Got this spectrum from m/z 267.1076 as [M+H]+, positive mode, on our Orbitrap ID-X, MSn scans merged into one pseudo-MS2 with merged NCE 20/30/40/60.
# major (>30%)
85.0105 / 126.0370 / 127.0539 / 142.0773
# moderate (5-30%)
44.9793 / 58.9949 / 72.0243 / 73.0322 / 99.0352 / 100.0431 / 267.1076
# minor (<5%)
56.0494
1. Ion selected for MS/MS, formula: C12H16FN4S+
2. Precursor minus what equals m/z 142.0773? C6H7NS
3. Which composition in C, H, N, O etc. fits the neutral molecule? C12H15FN4S
4. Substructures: thiazole, pyrimidine, aryl fluoride
5. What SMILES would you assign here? CCc1ncnc(NCc2sc(C)nc2C)c1F
